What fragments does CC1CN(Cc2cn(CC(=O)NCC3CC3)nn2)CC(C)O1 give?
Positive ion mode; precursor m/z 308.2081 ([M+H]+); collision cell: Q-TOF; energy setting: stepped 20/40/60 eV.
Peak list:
308.2090 [100] (C15H26N5O2+)
280.2027 [84]
128.1075 [75] (C7H14NO+)
112.0762 [49] (C6H10NO+)
181.1340 [44]
168.1260 [34] (C7H14N5+)
167.1184 [26]
152.1076 [22]
108.0815 [20] (C7H10N+)
123.0922 [12]
142.1231 [11]
84.0816 [10] (C5H10N+)
80.0503 [9] (C5H6N+)
110.0971 [9] (C7H12N+)
70.0658 [8] (C4H8N+)
Ion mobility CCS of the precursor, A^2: 184.1
